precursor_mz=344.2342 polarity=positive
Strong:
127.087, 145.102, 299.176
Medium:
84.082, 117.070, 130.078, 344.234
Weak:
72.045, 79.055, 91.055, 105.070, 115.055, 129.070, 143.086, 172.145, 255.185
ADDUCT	[M+H]+
FORMULA	C20H29N3O2
RDBE	8
SMILES	CN(C)C(=O)NC1CCCN(C(=O)Cc2ccc3c(c2)CCCC3)C1
INSTRUMENT	Bruker timsTOF Pro 2
COLLISION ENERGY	20/40/60 eV combined
CCS	181.8
